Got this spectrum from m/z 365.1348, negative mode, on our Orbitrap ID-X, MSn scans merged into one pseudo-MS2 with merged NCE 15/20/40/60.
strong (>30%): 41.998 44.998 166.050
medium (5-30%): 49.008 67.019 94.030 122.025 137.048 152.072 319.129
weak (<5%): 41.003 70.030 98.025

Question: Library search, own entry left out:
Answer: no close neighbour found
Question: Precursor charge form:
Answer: [M+HCOO]-
Question: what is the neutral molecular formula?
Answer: C16H20N2O5
Question: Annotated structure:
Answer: COc1cccc(NC(=O)NCC(C)(O)c2ccco2)c1OC
